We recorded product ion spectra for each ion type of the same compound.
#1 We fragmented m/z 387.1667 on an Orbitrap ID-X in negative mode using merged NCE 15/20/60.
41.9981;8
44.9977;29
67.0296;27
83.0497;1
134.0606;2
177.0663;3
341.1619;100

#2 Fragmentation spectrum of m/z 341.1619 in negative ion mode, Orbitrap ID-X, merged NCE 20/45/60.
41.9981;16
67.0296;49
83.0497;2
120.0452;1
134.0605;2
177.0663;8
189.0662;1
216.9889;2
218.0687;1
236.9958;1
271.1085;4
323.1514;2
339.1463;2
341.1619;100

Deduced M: 342.1685 from 387.1667 as [M+HCOO]-, 342.1692 from 341.1619 as [M-H]-.
- Molecular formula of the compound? C18H22N4O3
- Label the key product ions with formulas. from the [M-H]- precursor, 177.0663 C9H9N2O2-; 67.0296 C3H3N2-; 41.9981 CNO-
- Can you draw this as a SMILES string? O=C(NC1CC(Cn2cccn2)CC1O)c1cnc2c(c1)CCCO2
